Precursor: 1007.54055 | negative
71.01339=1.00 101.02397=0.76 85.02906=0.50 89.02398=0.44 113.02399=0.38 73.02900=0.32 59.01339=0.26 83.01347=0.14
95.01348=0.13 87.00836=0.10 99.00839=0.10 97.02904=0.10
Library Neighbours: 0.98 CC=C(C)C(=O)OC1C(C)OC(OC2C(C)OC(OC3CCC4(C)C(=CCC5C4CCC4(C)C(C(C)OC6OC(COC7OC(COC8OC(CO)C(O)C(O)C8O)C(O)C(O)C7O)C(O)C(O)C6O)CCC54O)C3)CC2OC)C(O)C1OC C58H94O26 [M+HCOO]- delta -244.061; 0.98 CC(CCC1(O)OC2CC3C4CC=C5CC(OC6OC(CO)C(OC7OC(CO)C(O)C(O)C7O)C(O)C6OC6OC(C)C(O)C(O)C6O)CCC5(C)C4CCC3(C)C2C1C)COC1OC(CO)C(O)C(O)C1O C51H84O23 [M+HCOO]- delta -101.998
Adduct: [M+HCOO]-
Formula: C48H82O19
Diagnostic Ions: 113.02399 = hexuronic-acid or hexose ring fragment, 59.01339 = acetate or sugar cross-ring ion
Rdbe: 8
Np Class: Terpenoids > Triterpenoids > Cucurbitane triterpenoids
Smiles: CC(CCC(OC1OC(COC2OC(CO)C(O)C(O)C2O)C(O)C(O)C1O)C(C)(C)O)C1CCC2(C)C3CC=C4C(CCC(OC5OC(CO)C(O)C(O)C5O)C4(C)C)C3(C)C(O)CC12C
Name: Mogroside III
Instrument: Orbitrap ID-X
Collision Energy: 60% (normalized)
